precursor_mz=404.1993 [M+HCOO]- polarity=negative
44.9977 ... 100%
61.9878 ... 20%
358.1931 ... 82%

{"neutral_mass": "359.2009", "candidate_formulas": "C11H28F2N7O2P (+0.2 ppm), C20H26FN3O2 (+0.5 ppm), C13H23F2N9O (+4.8 ppm); 20 CHNOPSFCl formulas within 5 ppm", "formula": "C20H26FN3O2", "fragments": "358.1931 C20H25FN3O2-", "smiles": "Cc1n[nH]c(C)c1CCC(=O)N1CCC(CO)(Cc2ccc(F)cc2)C1", "instrument": "Orbitrap ID-X", "collision_energy": "NCE 15"}
